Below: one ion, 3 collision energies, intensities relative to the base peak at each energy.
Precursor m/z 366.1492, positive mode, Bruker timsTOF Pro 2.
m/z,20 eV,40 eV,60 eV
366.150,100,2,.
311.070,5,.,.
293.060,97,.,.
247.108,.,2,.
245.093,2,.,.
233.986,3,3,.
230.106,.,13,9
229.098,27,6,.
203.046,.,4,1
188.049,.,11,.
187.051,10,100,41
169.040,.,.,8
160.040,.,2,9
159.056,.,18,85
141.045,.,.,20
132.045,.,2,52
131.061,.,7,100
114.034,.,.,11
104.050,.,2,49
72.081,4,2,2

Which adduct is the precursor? [M+H]+
Determine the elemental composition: C17H23N3O4S
Structure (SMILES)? CCN(CC)S(=O)(=O)c1ccc2nc(O)cc(C(=O)NC(C)C)c2c1
Identify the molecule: 6-(diethylsulfamoyl)-2-hydroxy-N-(propan-2-yl)quinoline-4-carboxamide
